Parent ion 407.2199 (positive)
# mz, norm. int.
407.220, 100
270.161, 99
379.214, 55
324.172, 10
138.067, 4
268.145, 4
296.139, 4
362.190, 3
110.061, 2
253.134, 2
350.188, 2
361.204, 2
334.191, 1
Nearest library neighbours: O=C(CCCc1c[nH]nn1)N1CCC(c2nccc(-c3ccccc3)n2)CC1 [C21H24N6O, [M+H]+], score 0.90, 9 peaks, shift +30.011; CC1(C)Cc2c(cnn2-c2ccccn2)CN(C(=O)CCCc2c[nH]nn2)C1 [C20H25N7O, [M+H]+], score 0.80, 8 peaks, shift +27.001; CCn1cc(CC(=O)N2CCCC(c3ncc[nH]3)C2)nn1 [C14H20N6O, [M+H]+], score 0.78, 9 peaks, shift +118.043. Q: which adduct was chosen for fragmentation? [M+H]+. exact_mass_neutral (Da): 406.2117. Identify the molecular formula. C22H26N6O2. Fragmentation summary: 324.172 C19H22N3O2+; 296.139 C17H18N3O2+; 270.161 C16H20N3O+; 268.145 C16H18N3O+; 138.067 C6H8N3O+. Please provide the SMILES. COc1ccccc1-c1ccnc(C2CCN(C(=O)CCCc3c[nH]nn3)CC2)n1. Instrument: Bruker timsTOF Pro 2. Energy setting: 20 eV. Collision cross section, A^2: 196.8.
